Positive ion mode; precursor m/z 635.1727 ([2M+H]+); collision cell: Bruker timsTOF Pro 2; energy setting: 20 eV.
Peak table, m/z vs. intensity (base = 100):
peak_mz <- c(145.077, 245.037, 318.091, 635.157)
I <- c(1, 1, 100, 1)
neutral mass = 317.0834
formula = C15H15N3O3S
smiles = O=C(Nc1cccc(S(=O)(=O)NC2CC2)c1)c1ccccn1
